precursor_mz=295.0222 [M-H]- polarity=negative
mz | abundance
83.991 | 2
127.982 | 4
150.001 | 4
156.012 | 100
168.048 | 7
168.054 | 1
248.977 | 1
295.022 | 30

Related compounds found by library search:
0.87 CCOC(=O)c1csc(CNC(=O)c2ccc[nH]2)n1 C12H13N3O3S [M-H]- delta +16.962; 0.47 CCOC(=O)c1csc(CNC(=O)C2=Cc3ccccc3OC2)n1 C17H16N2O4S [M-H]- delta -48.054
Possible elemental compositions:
C12H12N2O3S2 (+1.8 ppm), C8H8F3N4O3P (+2.9 ppm), C14H11Cl2FN2 (+3.9 ppm), C17H9FO2S (-4.2 ppm); 72 CHNOPSFCl formulas within 10 ppm
Empirical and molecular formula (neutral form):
C12H12N2O3S2
Write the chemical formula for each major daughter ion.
156.012 C6H6NO2S-; 150.001 C7H4NOS-; 127.982 C4H2NO2S-
Output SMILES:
CCOC(=O)c1csc(CNC(=O)c2ccsc2)n1
Which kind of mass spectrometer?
Bruker timsTOF Pro 2
Collision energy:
20 eV
Collision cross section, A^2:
172.0
